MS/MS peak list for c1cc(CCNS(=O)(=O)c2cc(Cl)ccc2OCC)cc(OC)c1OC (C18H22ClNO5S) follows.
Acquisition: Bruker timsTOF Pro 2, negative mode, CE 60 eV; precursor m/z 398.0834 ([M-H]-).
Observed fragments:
-----
m/z: 205.9690 int: 31 id: C6H5ClNO3S-
m/z: 190.9583 int: 11 id: C6H4ClO3S-
m/z: 189.9484 int: 2 id: C6H3ClO3S-
m/z: 187.9579 int: 45 id: C6H3ClNO2S-
m/z: 141.9826 int: 21
m/z: 136.0531 int: 4
m/z: 126.9958 int: 50 id: C6H4ClO-
m/z: 125.9877 int: 11
m/z: 121.0300 int: 100 id: C7H5O2-
m/z: 111.0009 int: 5 id: C6H4Cl-
m/z: 93.0344 int: 13 id: C6H5O-
m/z: 77.9651 int: 3 id: NO2S-
-----
CCS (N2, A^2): 192.1
